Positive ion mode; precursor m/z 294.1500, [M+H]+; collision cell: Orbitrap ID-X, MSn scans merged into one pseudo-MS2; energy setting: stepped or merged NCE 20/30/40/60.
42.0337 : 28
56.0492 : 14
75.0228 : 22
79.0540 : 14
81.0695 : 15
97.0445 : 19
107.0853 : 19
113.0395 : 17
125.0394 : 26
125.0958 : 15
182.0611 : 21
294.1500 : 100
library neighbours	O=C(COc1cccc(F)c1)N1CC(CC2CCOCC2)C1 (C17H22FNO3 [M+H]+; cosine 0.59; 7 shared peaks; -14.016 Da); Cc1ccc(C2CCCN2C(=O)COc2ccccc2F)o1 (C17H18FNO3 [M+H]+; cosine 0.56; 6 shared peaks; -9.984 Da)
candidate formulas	C16H20FNO3 (0.0 ppm), C13H25Cl2N3 (+0.6 ppm), C10H21FN5O2P (+3.5 ppm), C13H21F2NO4 (-3.9 ppm), C11H24ClN5S (-4.7 ppm); 11 CHNOPSFCl formulas within 5 ppm
formula	C16H20FNO3
fragments	125.0394 C7H6FO+, 75.0228 C6H3+, 42.0337 C2H4N+
smiles	O=C(COc1cccc(F)c1)N1CC(C2CCOCC2)C1
